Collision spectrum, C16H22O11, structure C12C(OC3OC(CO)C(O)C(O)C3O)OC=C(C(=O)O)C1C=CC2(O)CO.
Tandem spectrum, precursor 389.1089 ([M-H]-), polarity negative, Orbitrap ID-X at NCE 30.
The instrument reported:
59.0132; 0.44
71.0132; 0.27
89.0238; 0.47
135.0444; 0.41
147.0443; 1.00
165.0547; 0.62
191.0340; 0.69
227.0550; 0.37
